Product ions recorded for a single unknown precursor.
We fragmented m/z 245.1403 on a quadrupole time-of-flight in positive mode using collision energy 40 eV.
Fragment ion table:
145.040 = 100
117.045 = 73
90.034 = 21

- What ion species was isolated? [M+H]+
- What's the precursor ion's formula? C13H17N4O+
- Annotate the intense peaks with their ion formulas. 145.040 C8H5N2O+; 117.045 C7H5N2+
- Empirical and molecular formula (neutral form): C13H16N4O
- What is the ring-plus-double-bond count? 8
- Inferred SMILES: CC1CNCCN1C(=O)c1ccc2[nH]ncc2c1
- Putative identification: 5-(2-methylpiperazine-1-carbonyl)-1H-indazole
